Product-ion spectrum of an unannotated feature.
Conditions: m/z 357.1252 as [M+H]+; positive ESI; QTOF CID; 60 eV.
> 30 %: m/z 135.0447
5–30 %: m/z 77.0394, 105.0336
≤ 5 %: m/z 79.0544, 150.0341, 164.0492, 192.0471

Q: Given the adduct [M+H]+, what is the neutral mass? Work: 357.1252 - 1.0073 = 356.1179 Da.
At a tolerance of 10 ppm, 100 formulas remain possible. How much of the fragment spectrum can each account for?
C10H19F2N6O4P +1.6 ppm, 100%
C19H17FN2O4 +1.9 ppm, 100%
C9H15F3N8O4 +3.1 ppm, 100%
C9H18F2N8O3S -3.2 ppm, 100%
C15H16N8OS +3.2 ppm, 100%
C19H17FN2O4 or C9H15F3N8O4? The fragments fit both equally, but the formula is C19H17FN2O4 (+1.9 ppm, RDBE 12).
Main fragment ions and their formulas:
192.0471 C10H7FNO2+, loss of C9H11NO2
105.0336 C7H5O+, loss of C12H13FN2O3; benzoyl
79.0544 C6H7+, loss of C13H11FN2O4
Fragment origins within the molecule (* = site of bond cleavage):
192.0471 *C(=O)c1cc2c(cc1F)NC(=O)CC2
Assigned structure CN(Cc1ccc2c(c1)OCO2)C(=O)c1cc2c(cc1F)NC(=O)CC2; molecular formula C19H17FN2O4.
